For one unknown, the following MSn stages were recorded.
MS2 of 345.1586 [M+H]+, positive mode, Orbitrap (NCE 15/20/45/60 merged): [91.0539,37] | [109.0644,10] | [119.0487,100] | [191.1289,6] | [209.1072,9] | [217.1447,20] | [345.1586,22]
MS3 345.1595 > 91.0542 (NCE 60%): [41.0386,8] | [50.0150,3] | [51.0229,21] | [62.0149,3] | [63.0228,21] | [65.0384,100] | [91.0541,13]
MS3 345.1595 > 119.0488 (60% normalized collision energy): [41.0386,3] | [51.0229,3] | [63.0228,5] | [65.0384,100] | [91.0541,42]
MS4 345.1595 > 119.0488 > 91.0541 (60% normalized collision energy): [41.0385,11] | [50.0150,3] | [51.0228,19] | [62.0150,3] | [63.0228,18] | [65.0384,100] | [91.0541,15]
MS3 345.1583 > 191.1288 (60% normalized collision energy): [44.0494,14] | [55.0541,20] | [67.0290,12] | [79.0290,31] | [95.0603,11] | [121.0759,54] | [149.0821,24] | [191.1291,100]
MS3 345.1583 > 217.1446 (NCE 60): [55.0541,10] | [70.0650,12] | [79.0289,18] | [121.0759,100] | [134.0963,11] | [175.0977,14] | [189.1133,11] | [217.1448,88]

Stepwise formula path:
C22H21N2O2+ -(C15H14N2O2)-> C7H7+
C22H21N2O2+ -(C14H14N2O)-> C8H7O+ -(CO)-> C7H7+
{"formula": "C22H20N2O2", "name": "2-methyl-N-{2-[(2-methylbenzoyl)amino]phenyl}benzamide", "smiles": "Cc1ccccc1C(=O)Nc1ccccc1NC(=O)c1ccccc1C"}
